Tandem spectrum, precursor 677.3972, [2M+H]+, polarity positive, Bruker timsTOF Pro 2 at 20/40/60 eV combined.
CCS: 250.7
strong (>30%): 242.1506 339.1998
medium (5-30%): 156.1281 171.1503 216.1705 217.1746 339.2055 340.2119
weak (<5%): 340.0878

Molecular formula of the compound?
C16H26N4O4
Which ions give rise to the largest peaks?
242.1506 C11H20N3O3+, 216.1705 C10H22N3O2+, 171.1503 C9H19N2O+
What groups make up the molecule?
amide; imide; alcohol; tertiary amine; urea; piperazine; furan
Name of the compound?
3-[(furan-2-yl)methyl]-1-{2-[4-(2-hydroxypropyl)-2-methylpiperazin-1-yl]acetyl}urea
Candidate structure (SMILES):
CC(O)CN1CCN(CC(=O)NC(=O)NCc2ccco2)C(C)C1
